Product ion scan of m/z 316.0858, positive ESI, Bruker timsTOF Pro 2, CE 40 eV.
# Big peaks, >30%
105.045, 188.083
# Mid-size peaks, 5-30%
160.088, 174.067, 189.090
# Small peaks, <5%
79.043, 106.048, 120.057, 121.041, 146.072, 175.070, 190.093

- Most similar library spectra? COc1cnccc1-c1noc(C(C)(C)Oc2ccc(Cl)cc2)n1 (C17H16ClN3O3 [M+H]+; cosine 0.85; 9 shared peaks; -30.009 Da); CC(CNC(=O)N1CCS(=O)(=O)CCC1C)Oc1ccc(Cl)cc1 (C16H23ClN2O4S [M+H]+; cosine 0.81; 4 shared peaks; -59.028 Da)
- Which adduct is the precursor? [M+H]+
- Which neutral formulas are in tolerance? C16H14ClN3O2 (+3.4 ppm), C9H17NO11 (-5.2 ppm), C10H21NO6S2 (-8.0 ppm); 54 CHNOPSFCl formulas within 10 ppm
- Chemical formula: C16H14ClN3O2
- Key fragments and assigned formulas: 174.067 C9H8N3O+, 160.088 C9H10N3+
- What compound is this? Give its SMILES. O(c1ccc(Cl)cc1)C(C)(C)c1nc(-c2ccncc2)no1
